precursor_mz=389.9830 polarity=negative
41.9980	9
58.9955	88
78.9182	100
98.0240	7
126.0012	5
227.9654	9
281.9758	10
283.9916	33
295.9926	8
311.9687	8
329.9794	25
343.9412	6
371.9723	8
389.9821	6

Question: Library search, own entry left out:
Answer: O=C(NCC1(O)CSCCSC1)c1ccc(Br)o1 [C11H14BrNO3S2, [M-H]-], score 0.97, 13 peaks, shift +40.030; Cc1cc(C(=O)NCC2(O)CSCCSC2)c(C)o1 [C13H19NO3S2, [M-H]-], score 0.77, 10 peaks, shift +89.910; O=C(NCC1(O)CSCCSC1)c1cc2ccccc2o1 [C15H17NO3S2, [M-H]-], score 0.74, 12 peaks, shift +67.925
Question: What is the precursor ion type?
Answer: [M-H]-
Question: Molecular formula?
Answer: C14H18BrNO3S2
Question: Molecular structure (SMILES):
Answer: COc1ccc(Br)c(C(=O)NCC2(O)CSCCSC2)c1
Question: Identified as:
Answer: 2-Bromo-N-[(6-hydroxy-1,4-dithiepan-6-yl)methyl]-5-methoxybenzamide
Question: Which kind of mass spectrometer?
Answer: Orbitrap ID-X
Question: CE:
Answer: NCE 30%
